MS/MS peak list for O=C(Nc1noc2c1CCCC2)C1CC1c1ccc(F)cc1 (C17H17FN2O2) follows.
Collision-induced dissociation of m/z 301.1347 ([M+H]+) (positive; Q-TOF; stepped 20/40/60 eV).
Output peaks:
over 30%: [109.045 [C7H6F+],115.055 [C9H7+],135.061 [C9H8F+],139.087 [C7H11N2O+],145.045 [C10H6F+],163.056 [C10H8FO+],301.136 [C17H18FN2O2+]]
5 to 30%: [84.081,122.060 [C7H8NO+],125.039 [C10H5+],133.045 [C9H6F+],173.051]
